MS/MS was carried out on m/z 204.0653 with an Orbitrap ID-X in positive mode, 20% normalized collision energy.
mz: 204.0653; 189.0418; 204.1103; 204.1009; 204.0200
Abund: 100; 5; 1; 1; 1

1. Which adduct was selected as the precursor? [M+H]+
2. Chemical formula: C11H9NO3
3. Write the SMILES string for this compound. COc1ccc(C(=O)O)c2cnccc12
